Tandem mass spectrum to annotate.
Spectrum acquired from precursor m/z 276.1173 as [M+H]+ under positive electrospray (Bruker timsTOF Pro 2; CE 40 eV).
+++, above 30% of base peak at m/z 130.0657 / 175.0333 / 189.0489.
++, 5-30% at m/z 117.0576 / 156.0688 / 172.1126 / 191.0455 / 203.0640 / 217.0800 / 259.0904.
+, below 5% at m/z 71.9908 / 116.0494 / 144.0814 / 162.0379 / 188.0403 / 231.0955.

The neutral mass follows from [M+H]+ as 276.1173 - 1.0073 = 275.1100 Da.
Entry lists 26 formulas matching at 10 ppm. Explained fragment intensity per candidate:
C8H16F3N3O4 +2.7 ppm, 68%
C14H17N3OS +2.9 ppm, 98%
C7H14FN9S +8.5 ppm, 96%
Alternative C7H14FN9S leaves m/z 231.0955 unexplained; C14H17N3OS annotates it as C13H15N2S+.
Fragments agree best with C14H17N3OS, which has 8 rings plus double bonds and a +2.9 ppm error.
Main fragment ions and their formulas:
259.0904 C14H15N2OS+, loss of ammonia (H3N)
231.0955 C13H15N2S+, loss of formamide (or NH3 + CO) (CH3NO)
217.0800 C12H13N2S+, loss of C2H5NO
203.0640 C11H11N2S+, loss of C3H7NO
189.0489 C10H9N2S+, loss of C4H9NO
188.0403 C10H8N2S+, loss of C4H10NO
175.0333 C9H7N2S+, loss of C5H11NO
71.9908 C2H2NS+, loss of C12H16N2O
Assign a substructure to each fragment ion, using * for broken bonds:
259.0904 *C(=O)CSc1nccn1-c1ccc(C(C)C)cc1
231.0955 *CSc1nccn1-c1ccc(C(C)C)cc1
217.0800 *Sc1nccn1-c1ccc(C(C)C)cc1
189.0489 *CSc1nccn1-c1ccc(*)cc1
Structure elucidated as CC(C)c1ccc(-n2ccnc2SCC(N)=O)cc1; its formula is C14H17N3OS.
